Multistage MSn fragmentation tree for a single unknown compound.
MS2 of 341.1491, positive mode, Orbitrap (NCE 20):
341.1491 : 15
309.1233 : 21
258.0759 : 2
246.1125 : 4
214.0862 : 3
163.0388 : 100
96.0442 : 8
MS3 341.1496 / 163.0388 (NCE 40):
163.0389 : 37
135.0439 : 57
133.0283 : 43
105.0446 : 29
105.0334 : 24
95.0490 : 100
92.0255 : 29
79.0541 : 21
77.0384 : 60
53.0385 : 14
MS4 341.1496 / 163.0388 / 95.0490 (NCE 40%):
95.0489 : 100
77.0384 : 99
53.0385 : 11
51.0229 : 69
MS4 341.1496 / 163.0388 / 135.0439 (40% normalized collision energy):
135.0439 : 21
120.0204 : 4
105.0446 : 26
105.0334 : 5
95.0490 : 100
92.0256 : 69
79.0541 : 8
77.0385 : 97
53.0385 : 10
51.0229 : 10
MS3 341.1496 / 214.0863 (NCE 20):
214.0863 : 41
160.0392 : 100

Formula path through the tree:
C19H21N2O4+, minus C10H14N2O gives C9H7O3+, minus C3O2 gives C6H7O+
C19H21N2O4+, minus C10H14N2O gives C9H7O3+, minus CO gives C8H7O2+
C19H21N2O4+, minus C6H9NO2 gives C13H12NO2+
Precursor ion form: [M+H]+
Molecular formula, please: C19H20N2O4
Molecular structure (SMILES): COC(=O)c1ccccc1C(=O)N1CCC(Oc2cccnc2)CC1
